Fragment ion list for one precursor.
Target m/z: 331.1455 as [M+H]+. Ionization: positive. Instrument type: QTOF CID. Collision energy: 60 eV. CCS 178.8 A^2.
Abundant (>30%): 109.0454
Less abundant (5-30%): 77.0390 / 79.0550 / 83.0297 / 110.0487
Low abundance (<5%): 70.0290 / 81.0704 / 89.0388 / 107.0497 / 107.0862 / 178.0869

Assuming [M+H]+, what neutral mass results? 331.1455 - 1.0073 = 330.1382 Da.
Accurate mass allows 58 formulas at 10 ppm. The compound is C18H19FN2O3 (+0.8 ppm, 10 rings plus double bonds).
Going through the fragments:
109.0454 C7H6F+, loss of C11H14N2O3; fluorobenzyl
77.0390 C6H5+, loss of C12H15FN2O3; phenyl
The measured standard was (2S)-2-(1,3-dioxo-2,3,3a,4,7,7a-hexahydro-1H-isoindol-2-yl)-N-[(4-fluorophenyl)methyl]propanamide (C18H19FN2O3), SMILES O=C(NCc1ccc(F)cc1)C(C)N1C(=O)C2CC=CCC2C1=O.
Note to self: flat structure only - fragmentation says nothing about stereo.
